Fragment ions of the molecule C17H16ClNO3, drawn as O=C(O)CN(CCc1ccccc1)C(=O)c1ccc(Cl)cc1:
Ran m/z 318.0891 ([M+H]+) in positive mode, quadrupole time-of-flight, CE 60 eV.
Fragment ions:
74.0153 (4), 75.0234 (11), 77.0391 (3), 79.0546 (2), 103.0547 (3), 105.0700 (6), 110.9998 (100), 138.9947 (23), 139.0064 (5)
CCS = 170.5
